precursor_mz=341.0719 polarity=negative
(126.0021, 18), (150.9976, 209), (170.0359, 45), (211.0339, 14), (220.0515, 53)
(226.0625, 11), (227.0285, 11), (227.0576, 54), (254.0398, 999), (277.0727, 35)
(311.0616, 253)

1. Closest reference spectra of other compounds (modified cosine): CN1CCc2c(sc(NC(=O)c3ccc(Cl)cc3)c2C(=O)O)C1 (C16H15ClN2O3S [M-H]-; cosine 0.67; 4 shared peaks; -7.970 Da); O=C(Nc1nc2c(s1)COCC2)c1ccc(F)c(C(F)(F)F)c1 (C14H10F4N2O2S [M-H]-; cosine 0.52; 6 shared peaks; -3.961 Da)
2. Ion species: [M-H]-
3. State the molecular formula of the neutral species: C16H14N4O3S
4. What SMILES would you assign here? Cc1nnc(-c2cccc(C(=O)Nc3nc4c(s3)COCC4)c2)o1
5. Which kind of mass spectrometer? Bruker timsTOF Pro 2
6. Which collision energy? 40 eV
7. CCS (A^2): 187.5
